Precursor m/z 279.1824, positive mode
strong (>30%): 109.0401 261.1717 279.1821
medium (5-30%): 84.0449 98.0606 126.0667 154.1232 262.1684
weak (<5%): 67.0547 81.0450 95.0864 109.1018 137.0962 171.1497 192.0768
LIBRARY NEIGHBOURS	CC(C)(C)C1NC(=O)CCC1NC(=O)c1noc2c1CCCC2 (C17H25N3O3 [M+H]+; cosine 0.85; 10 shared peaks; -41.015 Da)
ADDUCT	[M+H]+
CANDIDATE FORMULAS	C11H23FN4O3 (-1.1 ppm), C14H22N4O2 (+3.0 ppm), C9H23ClN8 (+6.1 ppm), C13H26O6 (+7.9 ppm); 9 CHNOPSFCl formulas within 10 ppm
FORMULA	C14H22N4O2
FRAGMENTS	261.1717 C14H21N4O+, 126.0667 C5H8N3O+, 109.0401 C5H5N2O+
NEUTRAL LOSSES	H2O (water) to 261.1717
SMILES	Cc1c[nH]nc1C(=O)NC1CCC(=O)NC1C(C)(C)C
INSTRUMENT	Bruker timsTOF Pro 2
COLLISION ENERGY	stepped 20/40/60 eV
CCS	170.6
